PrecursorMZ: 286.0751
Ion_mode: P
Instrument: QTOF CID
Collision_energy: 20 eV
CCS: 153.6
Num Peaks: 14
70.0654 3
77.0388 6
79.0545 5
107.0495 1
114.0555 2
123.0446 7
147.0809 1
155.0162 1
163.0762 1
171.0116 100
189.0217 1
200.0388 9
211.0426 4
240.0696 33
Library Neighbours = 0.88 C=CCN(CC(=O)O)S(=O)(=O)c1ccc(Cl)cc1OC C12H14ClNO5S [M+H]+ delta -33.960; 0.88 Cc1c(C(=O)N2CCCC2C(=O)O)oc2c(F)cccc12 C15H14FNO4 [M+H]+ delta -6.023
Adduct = [M+H]+
Formula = C12H15NO5S
Precursor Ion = C12H16NO5S+
Fragments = 240.0696 C11H14NO3S+; 200.0388 C8H10NO3S+; 171.0116 C7H7O3S+; 79.0545 C6H7+; 77.0388 C6H5+
Smiles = O(C)c1ccccc1S(=O)(=O)N(CC=C)CC(=O)O
Name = 2-[N-(prop-2-en-1-yl)-2-methoxybenzenesulfonamido]acetic acid
